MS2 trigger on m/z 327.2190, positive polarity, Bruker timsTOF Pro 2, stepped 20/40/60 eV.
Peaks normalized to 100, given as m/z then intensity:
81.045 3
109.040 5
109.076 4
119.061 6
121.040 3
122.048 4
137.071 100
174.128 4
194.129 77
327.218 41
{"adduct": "[M+H]+", "precursor_ion": "C19H27N4O+", "fragments": "194.129 C10H16N3O+; 137.071 C7H9N2O+; 119.061 C7H7N2+", "formula": "C19H26N4O", "groups": "amide; tertiary amine; benzene ring; pyrazole", "smiles": "CC(C)c1[nH]ncc1C(=O)NCC(C)N1CCc2ccccc2C1"}
